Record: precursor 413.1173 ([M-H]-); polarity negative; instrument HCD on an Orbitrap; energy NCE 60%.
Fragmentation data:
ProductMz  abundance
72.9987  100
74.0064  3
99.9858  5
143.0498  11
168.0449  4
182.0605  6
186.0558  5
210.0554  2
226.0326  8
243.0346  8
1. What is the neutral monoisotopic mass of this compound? 414.1249
2. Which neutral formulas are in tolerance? C20H24ClFO6 (+0.1 ppm), C21H22N2O5S (-0.9 ppm), C14H25ClF2N6S2 (+1.7 ppm); 111 CHNOPSFCl formulas within 5 ppm
3. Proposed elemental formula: C21H22N2O5S
4. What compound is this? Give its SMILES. CCOc1ccc2ccccc2c1C(=O)NC1C(=O)N2C1SC(C)(C)C2C(=O)O
5. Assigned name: nafcillin
